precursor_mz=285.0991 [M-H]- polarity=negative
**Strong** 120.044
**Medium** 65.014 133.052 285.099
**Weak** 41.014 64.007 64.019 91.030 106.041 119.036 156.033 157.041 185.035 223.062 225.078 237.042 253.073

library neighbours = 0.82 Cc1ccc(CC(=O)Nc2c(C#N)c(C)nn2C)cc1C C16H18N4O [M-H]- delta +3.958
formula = C14H14N4O3
fragments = 253.073 C13H9N4O2-; 225.078 C12H9N4O-; 133.052 C6H5N4-; 120.044 C5H4N4-; 91.030 C5H3N2-
neutral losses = CH4O (methanol) to 253.073
groups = methoxy, nitrile, benzene ring, pyrazole
smiles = COc1cc2c(cc1CNc1n[nH]c(C)c1C#N)OCO2
instrument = Orbitrap ID-X, MSn scans merged into one pseudo-MS2
collision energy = stepped or merged NCE 20/30/40/60
